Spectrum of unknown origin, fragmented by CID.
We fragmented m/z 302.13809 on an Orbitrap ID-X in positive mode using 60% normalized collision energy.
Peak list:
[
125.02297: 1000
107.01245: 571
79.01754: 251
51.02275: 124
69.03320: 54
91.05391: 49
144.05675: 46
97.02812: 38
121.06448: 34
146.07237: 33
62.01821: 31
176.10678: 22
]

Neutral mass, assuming [M+H]+: 302.13809 - 1.0073 = 301.1308 Da.
For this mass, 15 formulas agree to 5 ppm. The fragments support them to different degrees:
C15H21F2NOS -1.3 ppm, 73%
C11H20N5O3P +1.5 ppm, 99%
C17H19NO4 -2.0 ppm, 99%
C10H16FN7O3 +3.1 ppm, 99%
C10H19N7O2S -4.3 ppm, 55%
Fragment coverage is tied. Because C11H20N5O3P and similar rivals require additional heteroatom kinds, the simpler C17H19NO4 is chosen (-2.0 ppm; RDBE 9).
Annotated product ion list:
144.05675 C10H8O+, loss of C7H12NO3
125.02297 C6H5O3+, loss of C11H15NO
107.01245 C6H3O2+, loss of C11H17NO2
91.05391 C7H7+, loss of C10H13NO4; benzyl/tropylium
79.01754 C5H3O+, loss of C12H17NO3
69.03320 C4H5O+, loss of C13H15NO3
51.02275 C4H3+, loss of C13H17NO4
Answer: C17H19NO4, COc1cccc(C2CCCN2Cc2cc(C(=O)O)co2)c1
Heads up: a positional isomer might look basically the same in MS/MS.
